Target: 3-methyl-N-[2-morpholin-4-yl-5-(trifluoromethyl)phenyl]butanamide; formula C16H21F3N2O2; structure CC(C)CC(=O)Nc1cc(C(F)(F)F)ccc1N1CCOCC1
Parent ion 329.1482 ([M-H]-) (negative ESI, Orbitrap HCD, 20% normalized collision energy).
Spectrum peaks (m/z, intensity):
SHORT (up to 5%): 199.0482 [C9H6F3N2-],213.0640 [C10H8F3N2-],260.0892 | MEDIUM (5 to 30%): 101.0602,245.0902 [C11H12F3N2O-] | TALL (over 30%): 329.1481 [C16H20F3N2O2-]
